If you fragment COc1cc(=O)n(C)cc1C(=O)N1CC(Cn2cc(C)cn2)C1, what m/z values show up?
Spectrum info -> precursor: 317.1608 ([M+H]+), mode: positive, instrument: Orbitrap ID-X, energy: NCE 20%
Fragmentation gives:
{153.1021, 170}
{166.0498, 249}
{178.0975, 61}
{235.1078, 63}
{317.1607, 1000}
